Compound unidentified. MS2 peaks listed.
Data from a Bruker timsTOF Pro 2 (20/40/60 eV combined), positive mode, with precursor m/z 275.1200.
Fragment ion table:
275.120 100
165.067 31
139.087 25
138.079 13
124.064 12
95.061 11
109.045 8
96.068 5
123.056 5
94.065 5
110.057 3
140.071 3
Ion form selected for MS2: [M+H]+
Formula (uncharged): C15H15FN2O2
Putative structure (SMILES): Cc1cc(=O)n(C)cc1NC(=O)Cc1cccc(F)c1
